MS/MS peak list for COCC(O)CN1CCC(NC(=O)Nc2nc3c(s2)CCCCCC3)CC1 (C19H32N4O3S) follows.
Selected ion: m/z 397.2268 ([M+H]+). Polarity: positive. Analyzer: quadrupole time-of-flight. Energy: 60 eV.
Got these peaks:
(96.0813 0.11) "C6H10N+",(98.0966 0.17) "C6H12N+",(138.9963 0.06) "C5H3N2OS+",(139.0873 1.00) "C7H11N2O+",(165.1031 0.30) "C9H13N2O+",(183.1011 0.80),(209.0753 0.69) "C10H13N2OS+",(215.1397 0.23) "C10H19N2O3+"
